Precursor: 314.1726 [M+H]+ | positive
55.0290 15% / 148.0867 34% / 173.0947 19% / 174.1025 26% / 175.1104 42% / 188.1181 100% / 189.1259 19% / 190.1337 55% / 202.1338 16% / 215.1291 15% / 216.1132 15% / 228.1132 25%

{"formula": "C15H19N7O", "smiles": "CC(C)c1nc2cc(NC(=O)CCn3cnnn3)ccc2n1C", "instrument": "Orbitrap ID-X", "collision_energy": "NCE 60"}
